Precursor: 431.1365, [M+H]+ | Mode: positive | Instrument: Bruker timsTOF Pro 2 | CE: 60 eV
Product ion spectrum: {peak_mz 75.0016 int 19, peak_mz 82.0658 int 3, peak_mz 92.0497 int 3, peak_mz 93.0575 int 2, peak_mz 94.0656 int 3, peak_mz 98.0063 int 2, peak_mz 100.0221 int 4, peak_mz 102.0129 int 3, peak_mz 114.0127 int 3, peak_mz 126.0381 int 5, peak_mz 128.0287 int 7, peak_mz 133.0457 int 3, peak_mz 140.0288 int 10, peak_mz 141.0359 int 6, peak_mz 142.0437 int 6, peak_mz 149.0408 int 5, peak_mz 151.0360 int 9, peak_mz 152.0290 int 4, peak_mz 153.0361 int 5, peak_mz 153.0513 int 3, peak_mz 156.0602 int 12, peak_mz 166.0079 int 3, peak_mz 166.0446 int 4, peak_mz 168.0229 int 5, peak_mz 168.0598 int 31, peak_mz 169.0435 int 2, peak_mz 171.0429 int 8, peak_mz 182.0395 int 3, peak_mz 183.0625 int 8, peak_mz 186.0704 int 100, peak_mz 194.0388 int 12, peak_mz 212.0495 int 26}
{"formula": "C18H21F3N4O3S", "smiles": "COCC(NC(=O)Nc1nnc(C2CCOCC2)s1)c1cccc(C(F)(F)F)c1"}
